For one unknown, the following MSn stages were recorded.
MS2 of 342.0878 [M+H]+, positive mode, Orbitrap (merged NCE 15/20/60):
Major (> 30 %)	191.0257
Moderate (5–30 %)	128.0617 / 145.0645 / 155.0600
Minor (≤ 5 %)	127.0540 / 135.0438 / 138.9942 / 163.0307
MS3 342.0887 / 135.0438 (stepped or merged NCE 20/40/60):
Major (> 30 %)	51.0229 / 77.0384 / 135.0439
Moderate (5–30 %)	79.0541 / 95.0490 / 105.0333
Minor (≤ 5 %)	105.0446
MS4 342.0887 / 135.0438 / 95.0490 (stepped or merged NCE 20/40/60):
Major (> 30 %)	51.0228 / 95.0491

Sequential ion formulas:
C19H17ClNO3+, minus C11H10ClNO gives C8H7O2+, minus C2O gives C6H7O+
1. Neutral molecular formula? C19H16ClNO3
2. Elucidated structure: Clc1cccc(-c2ccc(CNCc3ccc4c(c3)OCO4)o2)c1
